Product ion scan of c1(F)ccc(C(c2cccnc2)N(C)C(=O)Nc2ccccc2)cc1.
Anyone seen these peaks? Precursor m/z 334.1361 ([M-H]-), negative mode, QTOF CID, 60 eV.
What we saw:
Large: 78.0350 [C5H4N-],95.0306 [C6H4F-],116.0504 [C8H6N-]. Medium: 92.0513,100.0192 [C7H2N-],117.0463 [C7H5N2-],119.0611 [C7H7N2-],120.0268,134.0412 [C8H5FN-],136.0570 [C8H7FN-],184.0566 [C12H7FN-]. Small: 184.0643,185.0699.
CCS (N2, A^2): 183.9
